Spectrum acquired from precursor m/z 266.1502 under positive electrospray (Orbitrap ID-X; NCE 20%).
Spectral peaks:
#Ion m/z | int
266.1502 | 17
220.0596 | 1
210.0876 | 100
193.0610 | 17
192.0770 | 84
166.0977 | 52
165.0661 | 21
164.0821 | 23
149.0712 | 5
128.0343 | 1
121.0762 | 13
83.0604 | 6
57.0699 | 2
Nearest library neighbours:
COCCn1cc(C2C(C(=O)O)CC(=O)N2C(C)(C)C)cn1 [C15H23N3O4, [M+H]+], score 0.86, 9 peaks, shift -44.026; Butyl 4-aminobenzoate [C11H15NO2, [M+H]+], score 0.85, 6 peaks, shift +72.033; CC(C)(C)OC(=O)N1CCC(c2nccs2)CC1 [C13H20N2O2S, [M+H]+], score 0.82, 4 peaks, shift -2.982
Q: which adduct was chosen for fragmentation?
[M+H]+
Formula:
C13H19N3O3
Substructure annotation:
carboxylic acid, lactam, pyrazole
Which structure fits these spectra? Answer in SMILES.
CC(C)(C)N1C(=O)CC(C(=O)O)C1c1cnn(C)c1
Proper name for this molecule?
1-tert-butyl-2-(1-methyl-1H-pyrazol-4-yl)-5-oxopyrrolidine-3-carboxylic acid
